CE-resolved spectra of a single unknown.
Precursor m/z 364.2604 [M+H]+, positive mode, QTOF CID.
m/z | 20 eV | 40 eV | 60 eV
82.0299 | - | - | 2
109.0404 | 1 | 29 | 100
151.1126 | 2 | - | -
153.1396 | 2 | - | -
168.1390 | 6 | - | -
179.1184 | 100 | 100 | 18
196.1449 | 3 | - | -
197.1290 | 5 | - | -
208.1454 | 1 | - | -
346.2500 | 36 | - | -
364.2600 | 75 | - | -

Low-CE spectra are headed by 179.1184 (C10H15N2O+); high-CE spectra are headed by 109.0404 (C5H5N2O+).
Write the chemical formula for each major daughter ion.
346.2500 C20H32N3O2+; 179.1184 C10H15N2O+; 109.0404 C5H5N2O+
Formula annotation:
C20H33N3O3
What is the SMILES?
Cc1c(C(=O)NCC2CCC3(CCOCC3)C2O)cnn1CCC(C)C
